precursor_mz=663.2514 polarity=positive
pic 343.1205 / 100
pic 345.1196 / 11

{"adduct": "[2M+Na]+", "neutral_mass": "320.1307", "formula": "C15H20N4O2S", "precursor_ion": "C30H40N8NaO4S2+", "instrument": "Bruker timsTOF Pro 2", "collision_energy": "40 eV", "ccs": "248.4"}
